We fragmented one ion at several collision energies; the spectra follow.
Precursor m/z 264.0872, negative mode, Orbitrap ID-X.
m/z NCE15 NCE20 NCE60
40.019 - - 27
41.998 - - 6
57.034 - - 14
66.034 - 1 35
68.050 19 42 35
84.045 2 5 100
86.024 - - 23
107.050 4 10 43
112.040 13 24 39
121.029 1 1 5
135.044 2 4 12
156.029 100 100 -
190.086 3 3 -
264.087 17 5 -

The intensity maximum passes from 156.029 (C6H6NO4-) at low energy to 84.045 (C4H6NO-) at high energy.
Q: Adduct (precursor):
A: [M-H]-
Q: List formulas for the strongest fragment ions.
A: 156.029 C6H6NO4-, 135.044 C8H7O2-, 112.040 C5H6NO2-, 107.050 C7H7O-, 86.024 C3H4NO2-, 84.045 C4H6NO-, 68.050 C4H6N-, 66.034 C4H4N-
Q: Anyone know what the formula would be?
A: C13H15NO5
Q: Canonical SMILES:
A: O=C(O)C1COCCN1C(=O)OCc1ccccc1
